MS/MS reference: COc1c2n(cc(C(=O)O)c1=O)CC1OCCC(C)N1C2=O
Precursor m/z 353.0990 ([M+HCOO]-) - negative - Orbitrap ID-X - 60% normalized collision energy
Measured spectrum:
44.9979 999 CHO2-
176.0230 194 C8H4N2O3-
191.0466 55 C9H7N2O3-
